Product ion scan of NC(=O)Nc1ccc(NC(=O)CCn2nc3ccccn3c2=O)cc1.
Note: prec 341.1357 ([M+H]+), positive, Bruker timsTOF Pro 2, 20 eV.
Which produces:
mass,RA,annotation
136.0513,0.260,C6H6N3O+
148.0515,0.037,C7H6N3O+
188.0823,0.086,C10H10N3O+
190.0619,1.000,C9H8N3O2+
206.0927,0.060,C10H12N3O2+
341.1349,0.076,C16H17N6O3+
